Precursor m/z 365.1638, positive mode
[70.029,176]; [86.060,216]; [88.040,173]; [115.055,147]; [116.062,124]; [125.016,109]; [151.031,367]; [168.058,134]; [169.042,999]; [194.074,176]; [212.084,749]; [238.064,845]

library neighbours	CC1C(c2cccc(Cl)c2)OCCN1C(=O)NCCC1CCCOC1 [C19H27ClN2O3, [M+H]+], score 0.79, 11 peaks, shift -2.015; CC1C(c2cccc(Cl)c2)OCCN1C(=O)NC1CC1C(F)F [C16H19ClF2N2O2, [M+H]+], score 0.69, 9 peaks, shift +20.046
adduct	[M+H]+
formula	C19H25ClN2O3
groups	urea; benzene ring; morpholine; aryl chloride
smiles	C=CC1OCCC1CNC(=O)N1CCOC(c2cccc(Cl)c2)C1C
instrument	Bruker timsTOF Pro 2
collision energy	40 eV
ccs	181.1
